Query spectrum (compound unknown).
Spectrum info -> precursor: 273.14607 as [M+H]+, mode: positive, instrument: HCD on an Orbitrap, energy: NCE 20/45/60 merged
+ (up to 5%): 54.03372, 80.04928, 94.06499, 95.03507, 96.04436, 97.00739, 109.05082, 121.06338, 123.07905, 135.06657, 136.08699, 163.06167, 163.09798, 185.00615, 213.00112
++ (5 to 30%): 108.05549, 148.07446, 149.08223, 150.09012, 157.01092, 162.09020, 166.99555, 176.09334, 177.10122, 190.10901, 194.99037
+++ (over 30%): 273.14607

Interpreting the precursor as [M+H]+ gives M = 273.14607 - 1.0073, i.e. 272.1388 Da.
Formula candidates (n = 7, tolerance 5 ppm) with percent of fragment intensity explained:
C15H19F3O 0.0 ppm, 0%
C13H16N6O +0.9 ppm, 83%
C13H24N2S2 +2.6 ppm, 7%
C10H17FN6O2 -3.3 ppm, 70%
C18H18F2 +4.2 ppm, 1%
With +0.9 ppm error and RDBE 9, C13H16N6O fits the fragments better than the alternatives.
Key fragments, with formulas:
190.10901 C9H12N5+, loss of C4H5NO
176.09334 C8H10N5+, loss of C5H7NO
149.08223 C7H9N4+, loss of C6H8N2O
148.07446 C7H8N4+, loss of C6H9N2O
96.04436 C5H6NO+, loss of C8H11N5
Annotated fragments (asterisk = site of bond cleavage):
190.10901 *CN(C)c1c(C)c(C)nc2ncnn12
176.09334 *N(C)c1c(C)c(C)nc2ncnn12
149.08223 *c1c(C)c(C)nc2ncnn12
148.07446 *c1c(C)c(C)nc2ncnn12
Solution: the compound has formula C13H16N6O and SMILES c1c(CN(C)c2c(C)c(C)nc3ncnn23)noc1C.
